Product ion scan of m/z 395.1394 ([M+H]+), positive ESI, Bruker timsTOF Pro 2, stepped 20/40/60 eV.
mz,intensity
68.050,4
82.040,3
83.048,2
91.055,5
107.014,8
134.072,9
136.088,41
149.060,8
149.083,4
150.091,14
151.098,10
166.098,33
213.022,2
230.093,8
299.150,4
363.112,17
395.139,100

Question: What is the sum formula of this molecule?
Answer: C17H22N4O5S
Question: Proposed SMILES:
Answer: COCc1nc2n(n1)CCCC2NS(=O)(=O)c1ccc2c(c1)OCCCO2
